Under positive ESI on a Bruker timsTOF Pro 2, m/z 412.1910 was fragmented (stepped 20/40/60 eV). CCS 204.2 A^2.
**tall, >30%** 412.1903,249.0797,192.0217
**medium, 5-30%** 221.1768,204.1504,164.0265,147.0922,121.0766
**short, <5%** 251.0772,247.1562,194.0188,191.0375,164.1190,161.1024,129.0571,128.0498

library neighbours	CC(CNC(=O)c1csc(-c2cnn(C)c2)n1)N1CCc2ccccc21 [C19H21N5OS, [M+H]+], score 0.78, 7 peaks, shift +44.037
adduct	[M+H]+
candidate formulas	C22H26ClN5O (+2.8 ppm), C15H29N3O10 (-3.8 ppm), C11H25F4N7O5 (-3.9 ppm), C18H35Cl2N3OS (-9.9 ppm); 106 CHNOPSFCl formulas within 10 ppm
formula	C22H26ClN5O
fragments	249.0797 C13H14ClN2O+, 221.1768 C12H21N4+, 192.0217 C10H7ClNO+, 164.0265 C9H7ClN+, 121.0766 C7H9N2+
smiles	N1(c2ccccn2)CCN(CC(C)NC(=O)c2c(C)[nH]c3ccc(Cl)cc23)CC1
